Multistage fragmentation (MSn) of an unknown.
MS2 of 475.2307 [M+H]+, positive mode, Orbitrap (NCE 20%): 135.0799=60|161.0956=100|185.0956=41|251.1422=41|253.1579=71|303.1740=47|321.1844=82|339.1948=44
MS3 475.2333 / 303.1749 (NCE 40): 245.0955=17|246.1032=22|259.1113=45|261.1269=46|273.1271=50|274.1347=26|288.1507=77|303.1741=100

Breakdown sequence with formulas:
C26H35O8+, minus C4H12O7 gives C22H23O+
{"formula": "C26H34O8", "class": "Lipids and lipid-like molecules > Steroids and steroid derivatives > Pregnane steroids", "smiles": "CC1CC2C(C(O)CC3(C)C2CCC3(O)C(=O)COC(=O)CCC(=O)O)C2(C)C=CC(=O)C=C12", "name": "Methylprednisolone hemisuccinate"}
